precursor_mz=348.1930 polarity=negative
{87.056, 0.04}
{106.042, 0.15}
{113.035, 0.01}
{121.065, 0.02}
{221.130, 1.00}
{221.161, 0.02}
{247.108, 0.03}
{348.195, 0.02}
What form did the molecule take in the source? [M-H]-
So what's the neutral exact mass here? 349.2002
Which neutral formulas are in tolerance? C18H27N3O4 (+0.3 ppm), C16H29F2N3OS (+1.0 ppm), C9H26F3N9S (+5.4 ppm), C17H30F2NO2P (+5.9 ppm); 28 CHNOPSFCl formulas within 10 ppm
Formula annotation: C18H27N3O4
Major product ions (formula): 221.130 C12H17N2O2-; 87.056 C3H7N2O-
Molecular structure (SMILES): COc1ccc(CCNC(=O)C(C)NC(=O)NCC2CCCO2)cc1
Instrument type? Bruker timsTOF Pro 2
Which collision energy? 20/40/60 eV combined
Collision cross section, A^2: 186.7
